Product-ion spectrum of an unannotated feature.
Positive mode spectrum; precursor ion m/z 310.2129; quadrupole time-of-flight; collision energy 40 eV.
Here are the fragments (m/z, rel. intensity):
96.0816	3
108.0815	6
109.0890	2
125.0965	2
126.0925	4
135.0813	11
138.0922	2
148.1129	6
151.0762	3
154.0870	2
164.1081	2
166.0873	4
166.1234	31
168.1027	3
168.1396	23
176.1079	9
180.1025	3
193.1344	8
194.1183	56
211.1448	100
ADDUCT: [M+H]+
NEUTRAL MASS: 309.2052
FORMULA: C16H27N3O3
GROUPS: amide; tertiary amine; piperidine
SMILES: CN(C(=O)CN1CCC(C2OCCC2C(N)=O)CC1)C1CC1
